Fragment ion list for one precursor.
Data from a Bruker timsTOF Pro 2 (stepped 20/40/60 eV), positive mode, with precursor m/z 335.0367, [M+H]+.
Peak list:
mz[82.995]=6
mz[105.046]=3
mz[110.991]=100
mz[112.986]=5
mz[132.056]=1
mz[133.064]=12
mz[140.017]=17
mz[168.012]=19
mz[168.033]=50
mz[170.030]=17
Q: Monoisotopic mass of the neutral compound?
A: 334.0291
Q: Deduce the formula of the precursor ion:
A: C14H12ClN4O2S+
Q: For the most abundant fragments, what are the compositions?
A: 168.033 C7H7ClN3+; 168.012 C7H6NO2S+; 140.017 C6H6NOS+; 110.991 C5H3OS+; 82.995 C4H3S+
Q: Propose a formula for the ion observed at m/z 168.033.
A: C7H7ClN3+
Q: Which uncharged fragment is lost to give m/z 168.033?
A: C7H5NO2S
Q: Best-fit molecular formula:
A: C14H11ClN4O2S
Q: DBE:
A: 11
Q: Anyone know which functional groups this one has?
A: amide; benzene ring; thiophene; pyrazole; aryl chloride
Q: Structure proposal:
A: O=C(CNC(=O)c1ccsc1)Nc1n[nH]c2c(Cl)cccc12
